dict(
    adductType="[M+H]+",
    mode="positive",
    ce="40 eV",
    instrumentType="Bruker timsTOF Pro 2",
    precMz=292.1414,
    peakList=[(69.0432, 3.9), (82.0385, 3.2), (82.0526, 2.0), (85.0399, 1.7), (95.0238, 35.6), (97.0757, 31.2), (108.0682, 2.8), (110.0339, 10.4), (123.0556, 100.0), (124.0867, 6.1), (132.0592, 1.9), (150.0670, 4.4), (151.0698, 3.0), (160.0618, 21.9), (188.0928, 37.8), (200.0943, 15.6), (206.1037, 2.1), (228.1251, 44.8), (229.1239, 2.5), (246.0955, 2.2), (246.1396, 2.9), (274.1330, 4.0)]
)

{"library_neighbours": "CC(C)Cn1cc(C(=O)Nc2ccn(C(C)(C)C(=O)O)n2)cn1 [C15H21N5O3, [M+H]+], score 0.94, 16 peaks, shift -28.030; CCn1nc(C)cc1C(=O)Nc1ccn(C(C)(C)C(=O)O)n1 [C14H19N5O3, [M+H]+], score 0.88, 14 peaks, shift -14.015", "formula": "C13H17N5O3", "smiles": "CCn1cc(C(=O)Nc2ccn(C(C)(C)C(=O)O)n2)cn1"}
